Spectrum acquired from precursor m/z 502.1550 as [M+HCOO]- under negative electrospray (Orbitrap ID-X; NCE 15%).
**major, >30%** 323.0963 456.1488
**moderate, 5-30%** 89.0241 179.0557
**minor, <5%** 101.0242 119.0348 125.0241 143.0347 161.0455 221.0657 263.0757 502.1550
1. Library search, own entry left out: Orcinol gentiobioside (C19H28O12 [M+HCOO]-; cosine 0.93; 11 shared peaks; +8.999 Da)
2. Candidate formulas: C14H23ClF3N9O3 (+0.8 ppm), C14H28N5O10P (-1.3 ppm), C20H27NO11 (-3.5 ppm), C18H28N5O5PS (+4.2 ppm); 117 CHNOPSFCl formulas within 5 ppm
3. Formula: C20H27NO11
4. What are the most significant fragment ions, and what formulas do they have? 456.1488 C20H26NO11-, 323.0963 C12H19O10-, 221.0657 C8H13O7-, 179.0557 C6H11O6-, 89.0241 C3H5O3-
5. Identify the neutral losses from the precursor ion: CH2O2 (formic acid from the adduct) to 456.1488
6. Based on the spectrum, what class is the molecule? Carbohydrates and carbohydrate conjugates
7. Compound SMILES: N#CC(OC1OC(COC2OC(CO)C(O)C(O)C2O)C(O)C(O)C1O)c1ccccc1
